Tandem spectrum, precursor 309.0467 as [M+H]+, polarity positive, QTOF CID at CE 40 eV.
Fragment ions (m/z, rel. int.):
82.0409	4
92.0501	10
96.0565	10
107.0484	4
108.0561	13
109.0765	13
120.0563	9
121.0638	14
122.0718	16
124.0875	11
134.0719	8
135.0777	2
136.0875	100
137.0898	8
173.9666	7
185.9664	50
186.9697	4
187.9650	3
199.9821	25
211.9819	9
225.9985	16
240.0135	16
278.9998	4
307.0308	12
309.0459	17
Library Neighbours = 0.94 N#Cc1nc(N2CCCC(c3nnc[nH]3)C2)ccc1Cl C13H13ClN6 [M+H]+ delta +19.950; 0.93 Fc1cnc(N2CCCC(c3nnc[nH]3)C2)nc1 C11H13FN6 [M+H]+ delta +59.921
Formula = C11H13BrN6
Rdbe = 8
Groups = piperidine, pyrimidine, aryl bromide
Smiles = c1(N2CCCC(c3nnc[nH]3)C2)ncc(Br)cn1
